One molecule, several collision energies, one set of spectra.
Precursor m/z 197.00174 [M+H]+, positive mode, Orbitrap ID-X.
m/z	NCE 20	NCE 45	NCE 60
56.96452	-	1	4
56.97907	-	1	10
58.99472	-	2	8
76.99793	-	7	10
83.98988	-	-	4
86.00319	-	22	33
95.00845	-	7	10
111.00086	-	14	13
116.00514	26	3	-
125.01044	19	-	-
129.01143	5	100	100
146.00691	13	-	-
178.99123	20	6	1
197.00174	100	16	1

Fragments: 178.99123 C7H3N2O2S+
Formula: C7H4N2O3S
Smiles: O=C(O)c1cnc2sccn2c1=O
